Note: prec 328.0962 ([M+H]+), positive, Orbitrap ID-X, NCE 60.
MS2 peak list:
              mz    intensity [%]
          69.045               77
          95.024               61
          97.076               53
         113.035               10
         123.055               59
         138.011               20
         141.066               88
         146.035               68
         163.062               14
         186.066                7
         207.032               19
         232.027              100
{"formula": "C16H14ClN5O", "smiles": "CCn1ccc(C(=O)Nc2cnc(-c3cccc(Cl)c3)nc2)n1"}
